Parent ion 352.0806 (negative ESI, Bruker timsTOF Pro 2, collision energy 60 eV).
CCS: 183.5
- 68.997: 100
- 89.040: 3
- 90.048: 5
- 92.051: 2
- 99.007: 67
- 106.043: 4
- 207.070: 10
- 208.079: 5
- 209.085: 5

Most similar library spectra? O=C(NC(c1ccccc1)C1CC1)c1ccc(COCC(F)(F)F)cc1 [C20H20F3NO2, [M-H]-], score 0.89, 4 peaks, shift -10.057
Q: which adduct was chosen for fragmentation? [M-H]-
Possible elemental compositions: C10H14F3N7O2S (-0.9 ppm), C17H14F3NO4 (+1.1 ppm), C11H18F2N5O2PS (-2.3 ppm), C13H13F2N7OS (+2.4 ppm), C18H13ClFN5 (+10.0 ppm); 100 CHNOPSFCl formulas within 10 ppm
Which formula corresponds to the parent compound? C17H14F3NO4
Notes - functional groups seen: carboxylic acid; amide; benzene ring; trifluoromethyl
Structure, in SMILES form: O=C(Nc1ccccc1C(=O)O)c1ccc(COCC(F)(F)F)cc1
